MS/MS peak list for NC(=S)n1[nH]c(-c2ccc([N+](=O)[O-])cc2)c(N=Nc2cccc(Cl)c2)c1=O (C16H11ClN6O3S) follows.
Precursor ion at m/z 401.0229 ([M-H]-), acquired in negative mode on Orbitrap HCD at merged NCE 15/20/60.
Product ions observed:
S, > 30 % at m/z 342.0381.
M, 5–30 % at m/z 41.9981, 57.9752, 126.0113, 161.0354, 401.0215.
W, ≤ 5 % at m/z 130.0296.
